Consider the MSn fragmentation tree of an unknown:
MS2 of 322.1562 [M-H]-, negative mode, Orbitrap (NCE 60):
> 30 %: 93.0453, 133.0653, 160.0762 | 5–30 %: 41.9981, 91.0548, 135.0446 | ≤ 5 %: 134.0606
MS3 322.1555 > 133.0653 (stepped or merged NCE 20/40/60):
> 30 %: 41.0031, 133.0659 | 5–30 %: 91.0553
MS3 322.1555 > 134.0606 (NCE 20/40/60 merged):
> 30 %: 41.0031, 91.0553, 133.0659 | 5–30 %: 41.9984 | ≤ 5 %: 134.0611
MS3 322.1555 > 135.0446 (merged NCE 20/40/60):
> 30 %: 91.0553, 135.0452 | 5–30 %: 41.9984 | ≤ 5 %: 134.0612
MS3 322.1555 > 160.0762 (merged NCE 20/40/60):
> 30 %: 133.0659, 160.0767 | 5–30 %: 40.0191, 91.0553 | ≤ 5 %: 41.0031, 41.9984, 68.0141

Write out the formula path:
C19H20N3O2- -(C10H11N3O)-> C9H9O-
C19H20N3O2- -(C11H12N2O)-> C8H8NO-
C19H20N3O2- -(C9H10N2O)-> C10H10NO-
Suggest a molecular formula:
C19H21N3O2
Top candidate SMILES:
Cc1ccc(C(=O)N2CCCC(C(=O)Nc3ccncc3)C2)cc1
